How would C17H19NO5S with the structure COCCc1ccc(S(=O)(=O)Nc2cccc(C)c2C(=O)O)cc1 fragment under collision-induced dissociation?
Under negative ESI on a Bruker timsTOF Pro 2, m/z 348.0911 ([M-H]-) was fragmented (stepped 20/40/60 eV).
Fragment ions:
105.058 [9]
106.066 [19] C7H8N-
195.106 [6]
208.113 [2]
238.123 [4]
240.139 [14]
259.067 [13]
304.102 [100] C16H18NO3S-
348.091 [54] C17H18NO5S-
CCS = 191.1
